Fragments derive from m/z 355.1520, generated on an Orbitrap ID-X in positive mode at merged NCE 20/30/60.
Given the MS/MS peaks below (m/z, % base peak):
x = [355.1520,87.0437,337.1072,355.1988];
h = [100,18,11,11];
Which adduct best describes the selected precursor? [M+Na]+. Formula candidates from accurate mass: C11H26ClFN4O4 (+0.4 ppm), C19H24O5 (+1.2 ppm), C9H22F2N6O5 (+2.4 ppm); 22 CHNOPSFCl formulas within 5 ppm. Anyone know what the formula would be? C19H24O5. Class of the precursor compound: Prenol lipids / Terpene lactones. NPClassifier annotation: Terpenoids; Sesquiterpenoids; Pseudoguaiane sesquiterpenoids. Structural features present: ester, lactone, ketone. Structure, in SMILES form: C=C(C)C(=O)OC1C2C(CC(C)C3C=CC(=O)C31C)OC(=O)C2C. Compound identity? Arnicolide D. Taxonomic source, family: Asteraceae.
